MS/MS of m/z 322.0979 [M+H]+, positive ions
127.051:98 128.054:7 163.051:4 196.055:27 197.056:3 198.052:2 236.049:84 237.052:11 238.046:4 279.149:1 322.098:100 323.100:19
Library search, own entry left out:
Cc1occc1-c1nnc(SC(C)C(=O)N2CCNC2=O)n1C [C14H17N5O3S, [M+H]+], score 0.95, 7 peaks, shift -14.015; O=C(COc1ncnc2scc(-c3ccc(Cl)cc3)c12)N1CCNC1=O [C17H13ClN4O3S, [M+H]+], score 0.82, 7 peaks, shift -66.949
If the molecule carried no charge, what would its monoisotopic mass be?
321.0896
Assigned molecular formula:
C13H15N5O3S
Substructures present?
amide, imide, urea, thioether, furan
Structure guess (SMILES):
Cc1occc1-c1nnc(SCC(=O)N2CCNC2=O)n1C
Instrument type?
Bruker timsTOF Pro 2
Collision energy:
20 eV
CCS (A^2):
173.0
